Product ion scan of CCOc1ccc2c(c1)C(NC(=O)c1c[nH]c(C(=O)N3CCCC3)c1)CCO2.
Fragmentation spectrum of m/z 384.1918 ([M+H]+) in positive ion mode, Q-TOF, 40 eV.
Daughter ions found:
93.071 25, 98.061 36, 103.055 42, 107.050 22, 121.066 273, 131.050 29, 137.036 38, 149.060 368, 149.097 31, 165.103 21, 177.092 1000, 208.109 45.
